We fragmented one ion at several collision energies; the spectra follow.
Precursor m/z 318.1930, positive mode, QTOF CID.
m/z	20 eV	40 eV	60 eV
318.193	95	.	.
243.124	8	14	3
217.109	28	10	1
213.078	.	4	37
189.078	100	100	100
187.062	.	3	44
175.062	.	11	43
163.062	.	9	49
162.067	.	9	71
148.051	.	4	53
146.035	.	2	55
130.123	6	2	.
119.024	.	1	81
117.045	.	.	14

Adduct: [M+H]+. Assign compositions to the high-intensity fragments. 243.124 C13H15N4O+; 217.109 C11H13N4O+; 213.078 C11H9N4O+; 189.078 C9H9N4O+; 187.062 C9H7N4O+; 175.062 C8H7N4O+; 163.062 C7H7N4O+; 148.051 C7H6N3O+. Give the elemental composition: C16H23N5O2. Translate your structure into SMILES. c1(N2CCN(CCOC)C(CC)C2)nccc2c(=O)[nH]cnc12.
